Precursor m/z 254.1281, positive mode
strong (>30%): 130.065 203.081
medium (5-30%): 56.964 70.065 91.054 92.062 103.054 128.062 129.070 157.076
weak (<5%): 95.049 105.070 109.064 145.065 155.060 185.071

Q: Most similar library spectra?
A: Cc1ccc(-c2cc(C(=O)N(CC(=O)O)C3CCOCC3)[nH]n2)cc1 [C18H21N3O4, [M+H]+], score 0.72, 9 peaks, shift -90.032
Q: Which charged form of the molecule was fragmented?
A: [M+H-H2O]+
Q: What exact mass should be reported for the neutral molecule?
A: 271.1321
Q: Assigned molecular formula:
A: C15H17N3O2
Q: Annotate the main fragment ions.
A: 185.071 C11H9N2O+, 157.076 C10H9N2+, 92.062 C7H8+, 91.054 C7H7+, 70.065 C4H8N+
Q: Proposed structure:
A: Cc1ccc(-c2cc(C(=O)NC3(CO)CC3)[nH]n2)cc1
Q: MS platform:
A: Orbitrap ID-X
Q: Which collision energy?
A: NCE 60
